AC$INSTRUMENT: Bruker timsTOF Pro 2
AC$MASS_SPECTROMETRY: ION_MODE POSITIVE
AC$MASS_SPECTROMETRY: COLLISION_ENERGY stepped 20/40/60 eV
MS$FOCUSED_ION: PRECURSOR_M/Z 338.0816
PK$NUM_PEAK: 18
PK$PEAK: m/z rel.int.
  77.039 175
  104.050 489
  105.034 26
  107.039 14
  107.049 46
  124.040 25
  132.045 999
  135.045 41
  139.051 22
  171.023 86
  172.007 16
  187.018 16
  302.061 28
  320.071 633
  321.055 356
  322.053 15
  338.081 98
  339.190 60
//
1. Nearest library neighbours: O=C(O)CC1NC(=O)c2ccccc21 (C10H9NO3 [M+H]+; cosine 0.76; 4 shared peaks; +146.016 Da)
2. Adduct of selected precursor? [M+H]+
3. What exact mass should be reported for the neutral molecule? 337.0732
4. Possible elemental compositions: C14H15N3O5S (+3.2 ppm), C16H16ClNO5 (+7.8 ppm), C17H17F2NS2 (-8.1 ppm); 92 CHNOPSFCl formulas within 10 ppm
5. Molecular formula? C14H15N3O5S
6. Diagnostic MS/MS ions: 105.034 = benzoyl, 77.039 = phenyl
7. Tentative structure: Cn1cc(S(=O)(=O)NCc2ccc(C(=O)O)cc2)cc1C(N)=O
8. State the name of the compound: 4-[(5-carbamoyl-1-methyl-1H-pyrrole-3-sulfonamido)methyl]benzoic acid
